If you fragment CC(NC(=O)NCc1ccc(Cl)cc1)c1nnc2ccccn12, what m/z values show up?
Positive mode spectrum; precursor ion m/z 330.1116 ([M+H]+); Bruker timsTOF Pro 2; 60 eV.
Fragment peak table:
major [30-100%] | 93.045 120.056 [C6H6N3+]
moderate [5-30%] | 66.034 78.034 125.016 [C7H6Cl+] 146.070 [C8H8N3+] 189.078
minor [0-5%] | 119.048 [C8H7O+] 147.078
